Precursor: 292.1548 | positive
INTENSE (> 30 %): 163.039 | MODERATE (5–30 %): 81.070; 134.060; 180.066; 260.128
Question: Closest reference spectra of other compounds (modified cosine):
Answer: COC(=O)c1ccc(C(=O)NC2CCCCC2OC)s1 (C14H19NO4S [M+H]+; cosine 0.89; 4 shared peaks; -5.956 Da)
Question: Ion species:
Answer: [M+H]+
Question: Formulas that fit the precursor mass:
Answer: C16H21NO4 (+1.6 ppm), C14H23F2NOS (+2.3 ppm), C9H18F5N5 (-2.4 ppm), C17H17N5 (-3.0 ppm), C11H22ClN5O2 (+4.5 ppm); 7 CHNOPSFCl formulas within 5 ppm
Question: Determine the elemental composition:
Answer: C16H21NO4
Question: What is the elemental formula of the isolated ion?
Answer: C16H22NO4+
Question: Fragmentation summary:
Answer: 260.128 C15H18NO3+; 180.066 C9H10NO3+; 163.039 C9H7O3+
Question: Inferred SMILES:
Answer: COC1CCCCC1NC(=O)c1cccc(CC(=O)O)c1
Question: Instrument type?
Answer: Orbitrap ID-X
Question: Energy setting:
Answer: NCE 30
